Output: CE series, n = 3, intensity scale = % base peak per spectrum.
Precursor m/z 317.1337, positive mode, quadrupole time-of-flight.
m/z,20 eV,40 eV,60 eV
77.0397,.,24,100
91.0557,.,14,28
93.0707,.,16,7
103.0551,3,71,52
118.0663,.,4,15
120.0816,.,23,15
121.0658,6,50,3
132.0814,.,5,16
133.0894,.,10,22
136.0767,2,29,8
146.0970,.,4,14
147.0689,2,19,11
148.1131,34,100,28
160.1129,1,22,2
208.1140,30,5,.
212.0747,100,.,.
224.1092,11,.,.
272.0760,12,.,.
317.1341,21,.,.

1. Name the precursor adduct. [M+H]+
2. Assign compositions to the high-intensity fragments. 272.0760 C12H15FNO3S+, 208.1140 C12H15FNO+, 133.0894 C6H12FNO+, 132.0814 C6H11FNO+, 120.0816 C5H11FNO+, 118.0663 C5H9FNO+, 103.0551 C5H8FO+, 91.0557 C4H8FO+
3. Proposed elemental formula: C14H21FN2O3S
4. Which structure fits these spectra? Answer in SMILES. CC(NC(=O)C(C)(C)F)c1ccc(S(=O)(=O)N(C)C)cc1
